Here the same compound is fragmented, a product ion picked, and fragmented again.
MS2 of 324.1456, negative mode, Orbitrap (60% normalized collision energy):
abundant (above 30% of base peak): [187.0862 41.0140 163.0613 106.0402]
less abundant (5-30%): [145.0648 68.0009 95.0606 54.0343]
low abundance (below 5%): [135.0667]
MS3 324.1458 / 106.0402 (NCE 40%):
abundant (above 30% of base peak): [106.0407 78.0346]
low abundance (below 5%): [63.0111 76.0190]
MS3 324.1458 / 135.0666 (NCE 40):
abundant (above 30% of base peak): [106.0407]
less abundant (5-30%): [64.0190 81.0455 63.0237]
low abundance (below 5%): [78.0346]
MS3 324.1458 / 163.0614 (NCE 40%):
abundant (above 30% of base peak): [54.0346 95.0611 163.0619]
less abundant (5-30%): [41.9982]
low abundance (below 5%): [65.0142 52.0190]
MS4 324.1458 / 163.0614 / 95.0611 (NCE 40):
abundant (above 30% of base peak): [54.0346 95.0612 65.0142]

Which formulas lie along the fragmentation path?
C17H18N5O2-, minus C11H11NO2 gives C6H7N4-
C17H18N5O2-, minus C10H11NO gives C7H7N4O-, minus C2N2O gives C5H7N2-
Question: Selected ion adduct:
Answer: [M-H]-
Question: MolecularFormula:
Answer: C17H19N5O2
Question: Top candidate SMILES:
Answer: Cc1cc(CC(=O)Nc2nnc(-c3cc(C)nn3C)o2)ccc1C
